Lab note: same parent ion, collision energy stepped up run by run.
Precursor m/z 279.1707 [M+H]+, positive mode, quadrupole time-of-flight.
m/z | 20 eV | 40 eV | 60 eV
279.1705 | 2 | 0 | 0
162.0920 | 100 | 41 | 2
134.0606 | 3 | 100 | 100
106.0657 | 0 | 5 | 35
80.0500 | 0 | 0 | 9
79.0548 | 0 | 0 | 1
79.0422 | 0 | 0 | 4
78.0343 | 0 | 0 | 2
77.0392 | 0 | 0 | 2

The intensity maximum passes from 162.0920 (C10H12NO+) at low energy to 134.0606 (C8H8NO+) at high energy.
Q: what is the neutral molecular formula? C15H22N2O3. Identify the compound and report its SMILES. CC(C)C(O)C(=O)NC1CCCOC1c1ccncc1.
